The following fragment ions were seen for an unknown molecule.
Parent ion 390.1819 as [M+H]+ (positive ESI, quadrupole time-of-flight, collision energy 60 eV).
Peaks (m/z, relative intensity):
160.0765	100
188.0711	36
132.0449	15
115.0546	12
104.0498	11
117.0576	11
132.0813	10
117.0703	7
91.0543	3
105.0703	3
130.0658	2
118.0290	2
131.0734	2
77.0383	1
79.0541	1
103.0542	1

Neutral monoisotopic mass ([M+H]+): 390.1819 - 1.0073 = 389.1746 Da
Only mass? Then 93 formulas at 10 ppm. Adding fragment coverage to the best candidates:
C20H24FN3O4 -1.2 ppm, 100%
C14H25FN7O3P +1.5 ppm, 100%
C23H23N3O3 +1.8 ppm, 99%
C13H21F2N9O3 +2.8 ppm, 100%
C13H24FN9O2S -2.9 ppm, 100%
Tie-break: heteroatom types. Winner C23H23N3O3 (+1.8 ppm, RDBE 14); runner-up C20H24FN3O4 needs more element kinds.
Product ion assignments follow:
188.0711 C11H10NO2+, loss of C12H14N2O
160.0765 C10H10NO+, loss of C13H14N2O2
132.0813 C9H10N+, loss of C14H14N2O3
132.0449 C8H6NO+, loss of C15H18N2O2
117.0703 C9H9+, loss of C14H15N3O3
117.0576 C8H7N+, loss of C15H17N2O3
115.0546 C9H7+, loss of C14H17N3O3
104.0498 C7H6N+, loss of C16H18N2O3
Fragmentation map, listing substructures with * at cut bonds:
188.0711 *C(=O)c1cccc(N2CCCC2=O)c1
160.0765 *c1cccc(N2CCCC2=O)c1
132.0449 *C(*)c1nc2ccccc2o1
The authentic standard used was 1-{3-[2-(1,3-benzoxazol-2-yl)piperidine-1-carbonyl]phenyl}pyrrolidin-2-one, C23H23N3O3, SMILES C1CCC(c2nc3ccccc3o2)N(C(=O)c2cccc(N3CCCC3=O)c2)C1.
